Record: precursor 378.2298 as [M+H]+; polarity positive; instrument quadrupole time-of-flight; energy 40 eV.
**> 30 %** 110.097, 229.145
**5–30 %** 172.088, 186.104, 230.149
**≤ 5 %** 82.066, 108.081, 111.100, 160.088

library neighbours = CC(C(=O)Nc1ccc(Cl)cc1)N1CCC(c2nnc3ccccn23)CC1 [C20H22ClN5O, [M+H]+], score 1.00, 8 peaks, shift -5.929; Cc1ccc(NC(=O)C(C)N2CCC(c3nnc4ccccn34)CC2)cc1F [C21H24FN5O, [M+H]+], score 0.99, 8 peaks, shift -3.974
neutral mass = 377.2216
formula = C22H27N5O
fragments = 229.145 C13H17N4+, 186.104 C11H12N3+, 110.097 C7H12N+
smiles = N(C(=O)C(C)N1CCC(c2nnc3ccccn23)CC1)c1ccc(C)cc1C
